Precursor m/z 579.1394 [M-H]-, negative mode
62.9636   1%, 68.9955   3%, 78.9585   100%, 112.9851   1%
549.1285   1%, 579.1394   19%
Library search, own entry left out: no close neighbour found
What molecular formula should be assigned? C23H26FN6O9P
Is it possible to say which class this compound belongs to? Benzene and substituted derivatives / Aniline and substituted anilines
Write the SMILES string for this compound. COc1cc(Nc2ncc(F)c(Nc3ccc4c(n3)N(COP(=O)(O)O)C(=O)C(C)(C)O4)n2)cc(OC)c1OC
Which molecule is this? Fostamatinib
MS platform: Orbitrap ID-X, MSn scans merged into one pseudo-MS2
CE: NCE 20/30/40/60 merged
